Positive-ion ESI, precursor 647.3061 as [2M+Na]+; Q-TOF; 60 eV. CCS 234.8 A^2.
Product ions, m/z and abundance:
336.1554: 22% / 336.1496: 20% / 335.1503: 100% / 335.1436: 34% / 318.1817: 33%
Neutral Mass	312.1586
Formula	C17H20N4O2
